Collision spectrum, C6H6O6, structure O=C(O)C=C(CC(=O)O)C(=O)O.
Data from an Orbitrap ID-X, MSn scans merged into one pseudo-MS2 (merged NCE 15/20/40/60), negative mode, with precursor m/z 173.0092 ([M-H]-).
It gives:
strong (>30%): 85.0292 129.0189
medium (5-30%): 67.0187 111.0085 173.0085
